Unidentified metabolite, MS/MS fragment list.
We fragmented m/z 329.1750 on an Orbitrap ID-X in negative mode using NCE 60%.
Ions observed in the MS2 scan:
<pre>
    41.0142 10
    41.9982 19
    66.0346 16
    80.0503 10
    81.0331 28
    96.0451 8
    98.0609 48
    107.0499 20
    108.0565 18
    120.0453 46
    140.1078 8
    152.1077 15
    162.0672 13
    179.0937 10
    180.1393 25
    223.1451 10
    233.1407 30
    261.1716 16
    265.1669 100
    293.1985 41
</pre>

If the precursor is [M+Cl]-, then M = 329.1750 - 34.9694 = 294.2056 Da.
Candidates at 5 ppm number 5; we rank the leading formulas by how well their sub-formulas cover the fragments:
C15H26N4O2 +0.1 ppm, 88%
C10H27ClN8 +3.0 ppm, 51%
C8H26N10S -2.3 ppm, 47%
Anyone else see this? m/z 98.0609 fits C5H8NO- from C15H26N4O2 but nothing from C10H27ClN8.
Of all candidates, C15H26N4O2 explains the product ions best (+0.1 ppm, RDBE 5).
Interpretation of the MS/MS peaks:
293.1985 C15H25N4O2-, loss of hydrogen chloride (ClH)
265.1669 C13H21N4O2-, loss of C2H5Cl
233.1407 C12H17N4O-, loss of C3H9ClO
180.1393 C11H18NO-, loss of C4H8ClN3O
108.0565 C5H6N3-, loss of C10H20ClNO2
107.0499 C7H7O-, loss of C8H19ClN4O
98.0609 C5H8NO-, loss of C10H18ClN3O
81.0331 C3H3N3-, loss of C12H23ClNO2
41.9982 CNO-, loss of C14H26ClN3O; cyanate
Proposed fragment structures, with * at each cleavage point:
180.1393 *C(CC)(CC)CNC(=O)C1(*)CCC1
98.0609 *NC(=O)C1(*)CCC1
81.0331 *Cc1cn[nH]n1
The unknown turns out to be N-(2-ethyl-2-methoxybutyl)-1-[(1H-1,2,3-triazol-5-yl)methyl]cyclobutane-1-carboxamide; its formula is C15H26N4O2 and its SMILES is C(CC)(CC)(CNC(=O)C1(Cc2cn[nH]n2)CCC1)OC.
